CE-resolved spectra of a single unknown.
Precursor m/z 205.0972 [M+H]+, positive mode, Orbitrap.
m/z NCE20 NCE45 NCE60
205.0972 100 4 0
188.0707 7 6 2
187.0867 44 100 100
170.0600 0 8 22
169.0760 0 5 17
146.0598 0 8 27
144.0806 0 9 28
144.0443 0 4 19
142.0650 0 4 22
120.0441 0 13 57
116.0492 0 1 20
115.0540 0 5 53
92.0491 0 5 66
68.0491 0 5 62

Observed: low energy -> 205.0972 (C11H13N2O2+) base peak; high energy -> 187.0867 (C11H11N2O+) base peak.
fragments: 187.0867 C11H11N2O+; 170.0600 C11H8NO+; 169.0760 C11H9N2+; 144.0443 C9H6NO+; 142.0650 C10H8N+
formula: C11H12N2O2
name: Pegamine
smiles: OCCCc1nc(O)c2ccccc2n1
